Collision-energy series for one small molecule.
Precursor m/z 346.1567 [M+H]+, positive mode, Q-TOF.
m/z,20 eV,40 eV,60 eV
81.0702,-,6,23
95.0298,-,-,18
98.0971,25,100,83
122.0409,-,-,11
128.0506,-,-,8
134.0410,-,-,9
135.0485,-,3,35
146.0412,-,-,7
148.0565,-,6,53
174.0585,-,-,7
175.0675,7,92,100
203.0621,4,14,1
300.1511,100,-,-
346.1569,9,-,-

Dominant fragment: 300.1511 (C17H19FN3O+) at low energy, 175.0675 (C10H8FN2+) at high energy.
Formula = C18H20FN3O3
Smiles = O=C(Cc1ccn(-c2ccc(F)cc2)n1)NC1(C(=O)O)CCCCC1
